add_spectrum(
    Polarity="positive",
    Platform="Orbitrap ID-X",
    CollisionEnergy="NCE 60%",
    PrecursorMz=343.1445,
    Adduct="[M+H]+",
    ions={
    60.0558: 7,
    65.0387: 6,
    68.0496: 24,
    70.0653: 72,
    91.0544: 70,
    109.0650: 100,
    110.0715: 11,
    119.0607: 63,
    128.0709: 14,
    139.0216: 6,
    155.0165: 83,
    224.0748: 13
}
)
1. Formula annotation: C14H22N4O4S
2. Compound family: Carboxylic acids and derivatives / Amino acids, peptides, and analogues
3. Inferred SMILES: O=S(=O)(NC(CCCN=C(N)N)C(=O)OC)c1ccc(C)cc1
4. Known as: Tame
